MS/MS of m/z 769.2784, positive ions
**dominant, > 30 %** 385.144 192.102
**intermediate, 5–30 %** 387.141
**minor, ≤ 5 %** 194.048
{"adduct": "[2M+H]+", "formula": "C20H21ClN4O2", "smiles": "C(c1nnc(-c2ccc(Cl)cc2)n1C)N1CCOC(c2cccc(O)c2)C1", "instrument": "Bruker timsTOF Pro 2", "collision_energy": "20/40/60 eV combined", "ccs": "266.9"}
